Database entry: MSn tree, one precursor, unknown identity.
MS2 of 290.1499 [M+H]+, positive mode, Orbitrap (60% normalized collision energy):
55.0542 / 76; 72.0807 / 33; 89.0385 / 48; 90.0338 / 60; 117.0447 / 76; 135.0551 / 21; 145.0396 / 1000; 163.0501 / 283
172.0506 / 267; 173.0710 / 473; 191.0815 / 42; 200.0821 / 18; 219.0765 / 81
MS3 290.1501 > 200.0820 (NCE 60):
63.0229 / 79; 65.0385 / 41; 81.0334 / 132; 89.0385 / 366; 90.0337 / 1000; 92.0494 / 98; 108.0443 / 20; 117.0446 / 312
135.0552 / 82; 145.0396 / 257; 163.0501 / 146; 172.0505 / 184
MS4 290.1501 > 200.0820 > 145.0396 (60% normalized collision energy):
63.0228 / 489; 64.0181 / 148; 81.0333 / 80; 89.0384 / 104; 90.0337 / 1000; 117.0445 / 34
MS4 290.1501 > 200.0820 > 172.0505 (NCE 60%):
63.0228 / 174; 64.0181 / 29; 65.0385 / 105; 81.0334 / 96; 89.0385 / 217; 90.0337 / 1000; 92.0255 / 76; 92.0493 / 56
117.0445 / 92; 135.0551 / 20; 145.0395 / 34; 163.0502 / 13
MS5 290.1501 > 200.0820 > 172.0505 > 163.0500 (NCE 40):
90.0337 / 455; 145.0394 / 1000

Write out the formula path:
C15H20N3O3+ -(C4H10O2)-> C11H10N3O+ -(C3H5N)-> C8H5N2O+
C15H20N3O3+ -(C4H10O2)-> C11H10N3O+ -(C2H4)-> C9H6N3O+
Based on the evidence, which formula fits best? C15H19N3O3. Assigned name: 1-ethyl-N-(1-hydroxy-2-methylpropan-2-yl)-4-oxo-1,4-dihydrocinnoline-3-carboxamide. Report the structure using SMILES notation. CCn1nc(C(=O)NC(C)(C)CO)c(=O)c2ccccc21.
